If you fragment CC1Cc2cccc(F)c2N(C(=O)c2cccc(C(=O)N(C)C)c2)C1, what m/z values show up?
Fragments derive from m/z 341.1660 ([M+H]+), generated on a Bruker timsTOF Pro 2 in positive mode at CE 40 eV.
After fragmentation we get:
tall, >30%:
176.0712 [C10H10NO2+]
medium, 5-30%:
120.0818 / 133.0299 [C8H5O2+] / 148.0766 / 200.0515 / 296.1090 [C18H15FNO2+]
short, <5%:
91.0550 / 103.0187 / 150.0357 [C8H5FNO+] / 150.0723 [C9H9FN+] / 226.0673 [C14H9FNO+] / 341.1664 [C20H22FN2O2+]
